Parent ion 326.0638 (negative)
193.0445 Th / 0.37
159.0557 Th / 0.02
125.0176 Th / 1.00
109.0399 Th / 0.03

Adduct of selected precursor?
[M-H]-
Possible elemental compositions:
C13H17N3O3S2 (-0.2 ppm), C15H16Cl2FN3 (+1.7 ppm), C7H14ClF4N5O3 (-3.2 ppm), C9H18Cl2F3N3O2 (-5.3 ppm), C11H14N5O5P (-6.7 ppm); 76 CHNOPSFCl formulas within 10 ppm
Elemental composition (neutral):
C13H17N3O3S2
Give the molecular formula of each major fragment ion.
193.0445 C9H9N2OS-, 125.0176 C5H5N2S-
Can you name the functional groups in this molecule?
amide, sulfonamide, thiazole
What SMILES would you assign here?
O=C(Nc1nc2c(s1)CN(S(=O)(=O)C1CC1)CC2)C1CC1
Instrument:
Bruker timsTOF Pro 2
Energy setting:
40 eV
Collision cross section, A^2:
185.6
